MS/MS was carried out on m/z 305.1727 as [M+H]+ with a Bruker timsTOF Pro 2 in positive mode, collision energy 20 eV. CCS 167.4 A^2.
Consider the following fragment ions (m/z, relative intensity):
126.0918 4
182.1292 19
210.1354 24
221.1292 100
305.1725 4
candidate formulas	C16H23F3O2 (+1.3 ppm), C14H20N6O2 (+2.1 ppm), C13H25ClN4O2 (-3.9 ppm), C11H24ClF3N4 (+4.2 ppm), C16H29ClOS (+8.7 ppm); 23 CHNOPSFCl formulas within 10 ppm
formula	C14H20N6O2
rdbe	8
name	3-{[(2S,4R)-4-methoxy-1-[(1-methyl-1H-1,2,3,4-tetrazol-5-yl)methyl]pyrrolidin-2-yl]methoxy}pyridine
smiles	COC1CC(COc2cccnc2)N(Cc2nnnn2C)C1
